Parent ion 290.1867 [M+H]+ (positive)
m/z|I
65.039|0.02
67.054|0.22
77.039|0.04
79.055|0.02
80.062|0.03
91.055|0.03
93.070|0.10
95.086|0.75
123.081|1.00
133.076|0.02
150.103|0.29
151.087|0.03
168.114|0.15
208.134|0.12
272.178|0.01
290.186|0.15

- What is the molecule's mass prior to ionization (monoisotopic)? 289.1790
- Formula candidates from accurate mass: C16H23N3O2 (+1.4 ppm), C13H24FN3O3 (-2.6 ppm), C11H24ClN7 (+4.3 ppm), C15H28ClNO2 (-5.0 ppm); 9 CHNOPSFCl formulas within 10 ppm
- MolecularFormula: C16H23N3O2
- Annotated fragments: 150.103 C8H12N3+; 123.081 C8H11O+; 95.086 C7H11+
- Annotation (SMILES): Cn1cc(C2OCCC2NC(=O)C2=CCCCCC2)cn1
- Proper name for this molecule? N-[(2R,3S)-2-(1-methyl-1H-pyrazol-4-yl)oxolan-3-yl]cyclohept-1-ene-1-carboxamide
- Instrument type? Bruker timsTOF Pro 2
- Which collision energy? stepped 20/40/60 eV
- CCS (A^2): 179.4
